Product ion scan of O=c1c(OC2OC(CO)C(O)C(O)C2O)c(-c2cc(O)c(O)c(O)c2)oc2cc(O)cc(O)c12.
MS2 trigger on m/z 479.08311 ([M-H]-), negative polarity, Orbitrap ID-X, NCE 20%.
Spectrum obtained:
Peak m/z	178.99817	316.02183	317.02964	479.08283
Intensity	2.2	28.2	13.0	100.0
ion	-	C15H8O8-	C15H9O8-	C21H19O13-
